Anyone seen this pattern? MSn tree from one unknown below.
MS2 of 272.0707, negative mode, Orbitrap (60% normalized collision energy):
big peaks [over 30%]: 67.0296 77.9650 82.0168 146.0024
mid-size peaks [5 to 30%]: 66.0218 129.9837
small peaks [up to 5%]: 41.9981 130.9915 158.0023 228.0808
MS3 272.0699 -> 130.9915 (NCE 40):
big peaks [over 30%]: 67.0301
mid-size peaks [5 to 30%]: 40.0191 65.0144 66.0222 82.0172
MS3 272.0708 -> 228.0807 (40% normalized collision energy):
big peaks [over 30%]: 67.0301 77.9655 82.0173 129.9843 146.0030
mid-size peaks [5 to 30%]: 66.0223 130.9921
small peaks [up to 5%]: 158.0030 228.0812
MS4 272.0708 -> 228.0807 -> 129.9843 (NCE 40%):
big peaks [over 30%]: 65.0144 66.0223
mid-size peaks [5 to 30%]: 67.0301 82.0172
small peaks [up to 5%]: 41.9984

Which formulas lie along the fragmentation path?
C10H14N3O4S- -(C7H11NO2)-> C3H3N2O2S-
C10H14N3O4S- -(CO2)-> C9H14N3O2S- -(C6H12N)-> C3H2N2O2S-
What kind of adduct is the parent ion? [M-H]-. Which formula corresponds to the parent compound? C10H15N3O4S. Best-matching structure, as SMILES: C1N(S(=O)(=O)c2cnc[nH]2)CCC1(CC)C(=O)O.
